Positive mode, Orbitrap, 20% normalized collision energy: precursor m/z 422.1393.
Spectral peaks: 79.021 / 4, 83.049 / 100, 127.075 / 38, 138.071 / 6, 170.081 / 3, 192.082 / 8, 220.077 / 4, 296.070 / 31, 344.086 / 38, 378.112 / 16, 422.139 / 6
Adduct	[M+H]+
Formula	C19H23N3O6S
Smiles	Cc1ccc(S(=O)(=O)CCc2noc(C(=O)N3CCC4(CC3)OCCO4)n2)cc1
Name	8-{3-[2-(4-METHYLBENZENESULFONYL)ETHYL]-1,2,4-OXADIAZOLE-5-CARBONYL}-1,4-DIOXA-8-AZASPIRO[4.5]DECANE
